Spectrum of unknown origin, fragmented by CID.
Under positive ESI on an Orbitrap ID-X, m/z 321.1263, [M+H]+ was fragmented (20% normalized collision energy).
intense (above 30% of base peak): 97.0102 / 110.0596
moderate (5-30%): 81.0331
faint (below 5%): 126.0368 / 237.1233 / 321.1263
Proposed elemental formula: C16H20N2O3S
Deduced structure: O=C(NC1CCOCC1)N(Cc1ccoc1)Cc1cccs1
